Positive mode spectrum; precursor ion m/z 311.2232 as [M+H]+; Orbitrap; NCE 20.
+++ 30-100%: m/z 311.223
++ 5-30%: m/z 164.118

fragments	164.118 C9H14N3+
formula	C19H26N4
smiles	Cc1nc(C)c(C)c(N2CCN(CCc3ccccc3)CC2)n1
